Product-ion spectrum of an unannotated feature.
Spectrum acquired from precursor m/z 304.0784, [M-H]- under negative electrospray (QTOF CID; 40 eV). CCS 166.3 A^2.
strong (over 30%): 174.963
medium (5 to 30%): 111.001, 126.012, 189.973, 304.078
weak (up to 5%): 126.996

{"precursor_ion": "C13H19ClNO3S-", "fragments": "189.973 C6H5ClNO2S-, 174.963 C6H4ClO2S-, 111.001 C6H4Cl-", "formula": "C13H20ClNO3S", "rdbe": "4", "smiles": "C(CO)C(NS(=O)(=O)c1cccc(Cl)c1)C(C)(C)C", "name": "3-chloro-N-(1-hydroxy-4,4-dimethylpentan-3-yl)benzene-1-sulfonamide"}
